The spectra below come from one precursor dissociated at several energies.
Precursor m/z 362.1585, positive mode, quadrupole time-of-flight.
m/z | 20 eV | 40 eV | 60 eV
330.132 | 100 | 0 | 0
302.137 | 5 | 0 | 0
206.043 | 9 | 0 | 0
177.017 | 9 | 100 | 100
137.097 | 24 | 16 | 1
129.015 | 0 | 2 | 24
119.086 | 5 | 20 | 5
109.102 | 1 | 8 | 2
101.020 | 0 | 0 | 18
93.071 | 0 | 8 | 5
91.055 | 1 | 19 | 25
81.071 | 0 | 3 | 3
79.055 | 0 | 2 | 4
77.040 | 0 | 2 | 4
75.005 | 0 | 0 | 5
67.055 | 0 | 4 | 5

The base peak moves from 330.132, C16H19F3NO3+, at the lowest energy to 177.017, C7H4F3O2+, at the highest.
ADDUCT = [M+H]+
FRAGMENTS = 330.132 C16H19F3NO3+, 177.017 C7H4F3O2+, 137.097 C9H13O+
FORMULA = C17H22F3NO4
SMILES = C1CCCC1CC(CNC(=O)c1c(C(F)(F)F)coc1C)C(=O)OC
NAME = methyl 2-(cyclopentylmethyl)-3-{[2-methyl-4-(trifluoromethyl)furan-3-yl]formamido}propanoate
